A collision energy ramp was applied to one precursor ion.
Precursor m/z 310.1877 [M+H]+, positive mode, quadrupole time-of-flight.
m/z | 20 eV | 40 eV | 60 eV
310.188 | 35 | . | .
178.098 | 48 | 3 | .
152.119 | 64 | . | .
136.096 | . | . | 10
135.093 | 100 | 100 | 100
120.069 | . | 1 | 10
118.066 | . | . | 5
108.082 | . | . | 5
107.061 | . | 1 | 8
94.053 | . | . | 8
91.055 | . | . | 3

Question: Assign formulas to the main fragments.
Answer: 178.098 C9H12N3O+, 152.119 C8H14N3+, 135.093 C8H11N2+, 120.069 C7H8N2+
Question: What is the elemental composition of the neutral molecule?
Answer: C14H23N5O3
Question: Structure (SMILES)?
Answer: CCOC(=O)NCCNC(=O)NCc1cn2c(n1)CCCC2
Question: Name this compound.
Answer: ethyl N-(2-{[({5H,6H,7H,8H-imidazo[1,2-a]pyridin-2-yl}methyl)carbamoyl]amino}ethyl)carbamate
